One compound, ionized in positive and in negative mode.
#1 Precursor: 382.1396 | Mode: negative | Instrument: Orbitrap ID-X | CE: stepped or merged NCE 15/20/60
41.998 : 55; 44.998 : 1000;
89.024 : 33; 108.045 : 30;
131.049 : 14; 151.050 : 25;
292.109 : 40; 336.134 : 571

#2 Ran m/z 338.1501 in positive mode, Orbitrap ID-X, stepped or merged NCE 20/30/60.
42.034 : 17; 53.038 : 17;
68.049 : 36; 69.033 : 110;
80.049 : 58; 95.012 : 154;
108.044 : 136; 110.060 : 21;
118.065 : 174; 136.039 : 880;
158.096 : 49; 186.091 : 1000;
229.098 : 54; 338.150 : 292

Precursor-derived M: 337.1414 from 382.1396 as [M+HCOO]-, 337.1428 from 338.1501 as [M+H]+.
Q: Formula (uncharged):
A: C19H19N3O3
Q: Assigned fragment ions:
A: from the [M+H]+ precursor, 186.091 C12H12NO+; 136.039 C7H6NO2+; 118.065 C8H8N+; 108.044 C6H6NO+; 80.049 C5H6N+
Q: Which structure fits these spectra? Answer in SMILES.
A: Cc1ccc(-c2nc(CCNC(=O)c3ccc(=O)n(C)c3)co2)cc1
